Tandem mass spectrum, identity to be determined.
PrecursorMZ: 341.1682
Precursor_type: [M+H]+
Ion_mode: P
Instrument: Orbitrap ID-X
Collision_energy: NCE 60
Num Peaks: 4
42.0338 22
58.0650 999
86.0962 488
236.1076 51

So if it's [M+H]+, the molecule itself is 341.1682 - 1.0073 = 340.1609 Da.
Of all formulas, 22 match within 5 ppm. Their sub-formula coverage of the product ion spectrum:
C20H24N2OS 0.0 ppm, 100%
C12H20N8O4 +0.5 ppm, 97%
C12H26ClFN6S -0.9 ppm, 100%
C10H22F2N8OS +1.1 ppm, 100%
C15H19F3N6 -4.1 ppm, 97%
Coverage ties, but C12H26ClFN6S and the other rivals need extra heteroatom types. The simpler C20H24N2OS is right (0.0 ppm; RDBE 10).
How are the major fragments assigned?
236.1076 C16H14NO+, loss of C4H11NS
86.0962 C5H12N+, loss of C15H13NOS
58.0650 C3H8N+, loss of C17H17NOS; dimethyliminium
This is Propionylpromazine (C20H24N2OS): CCC(=O)c1ccc2c(c1)N(CCCN(C)C)c1ccccc1S2
Q: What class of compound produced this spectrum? Organoheterocyclic compounds > Benzothiazines > Phenothiazines
